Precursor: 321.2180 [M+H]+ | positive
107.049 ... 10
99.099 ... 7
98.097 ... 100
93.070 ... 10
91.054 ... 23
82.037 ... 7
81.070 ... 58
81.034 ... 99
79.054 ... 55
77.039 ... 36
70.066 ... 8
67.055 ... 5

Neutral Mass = 320.2100
Formula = C18H28N2O3
Fragments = 98.097 C6H12N+, 81.070 C6H9+, 81.034 C5H5O+, 79.054 C6H7+, 77.039 C6H5+
Smiles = COC1CCC(NC(=O)N2CCCCCC2c2ccco2)CC1
Name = 2-(furan-2-yl)-N-(4-methoxycyclohexyl)azepane-1-carboxamide
Instrument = Bruker timsTOF Pro 2
Collision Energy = 60 eV
Ccs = 176.5
